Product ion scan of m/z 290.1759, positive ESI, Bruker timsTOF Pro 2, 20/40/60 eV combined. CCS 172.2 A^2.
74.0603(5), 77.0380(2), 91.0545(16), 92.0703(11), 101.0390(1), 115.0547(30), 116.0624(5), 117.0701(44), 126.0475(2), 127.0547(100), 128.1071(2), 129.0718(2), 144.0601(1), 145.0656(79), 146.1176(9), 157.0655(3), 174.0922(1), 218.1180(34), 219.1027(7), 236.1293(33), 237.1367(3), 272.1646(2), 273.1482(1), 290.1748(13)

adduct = [M+H]+
neutral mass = 289.1678
formula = C17H23NO3
diagnostic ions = 91.0545 = benzyl/tropylium
smiles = O=C(NCC(O)COCC1CC1)C1CC1c1ccccc1
name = N-[3-(cyclopropylmethoxy)-2-hydroxypropyl]-2-phenylcyclopropane-1-carboxamide
